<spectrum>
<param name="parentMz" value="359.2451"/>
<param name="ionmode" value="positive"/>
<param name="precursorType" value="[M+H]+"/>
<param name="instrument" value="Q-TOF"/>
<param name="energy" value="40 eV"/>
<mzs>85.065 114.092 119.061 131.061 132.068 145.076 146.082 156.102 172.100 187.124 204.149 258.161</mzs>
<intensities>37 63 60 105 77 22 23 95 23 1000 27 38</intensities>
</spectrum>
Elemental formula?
C20H30N4O2
Proposed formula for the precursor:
C20H31N4O2+
Write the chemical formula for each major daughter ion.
258.161 C15H20N3O+, 187.124 C12H15N2+, 156.102 C8H14NO2+, 132.068 C8H8N2+, 131.061 C8H7N2+, 119.061 C7H7N2+, 114.092 C6H12NO+, 85.065 C5H9O+
What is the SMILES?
CCC(C)C(NC(=O)CCNC(=O)C(C)(C)C)c1nc2ccccc2[nH]1
Substance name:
N-(2-{[1-(1H-1,3-benzodiazol-2-yl)-2-methylbutyl]carbamoyl}ethyl)-2,2-dimethylpropanamide
